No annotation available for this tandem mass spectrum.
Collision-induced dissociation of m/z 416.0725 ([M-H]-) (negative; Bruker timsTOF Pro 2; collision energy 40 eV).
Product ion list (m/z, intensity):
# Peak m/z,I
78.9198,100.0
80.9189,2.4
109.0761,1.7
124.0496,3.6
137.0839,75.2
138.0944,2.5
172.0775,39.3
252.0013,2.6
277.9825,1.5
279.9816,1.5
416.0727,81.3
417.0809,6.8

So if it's [M-H]-, the molecule itself is 416.0725 + 1.0073 = 417.0798 Da.
The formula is C18H20BrN5O2 (-0.6 ppm, RDBE 11).
Explaining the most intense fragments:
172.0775 C11H10NO-, loss of C7H9BrN4O
137.0839 C6H9N4-, loss of C12H10BrNO2
78.9198 Br-, loss of C18H19N5O2; bromide
Matched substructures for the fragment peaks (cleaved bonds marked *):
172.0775 *c1ccc(C(=O)N2CCCC2*)cc1
137.0839 *Nc1nnc2n1CCCC2
Assigned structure O=C(Nc1nnc2n1CCCC2)C1CCCN1C(=O)c1ccc(Br)cc1; molecular formula C18H20BrN5O2.
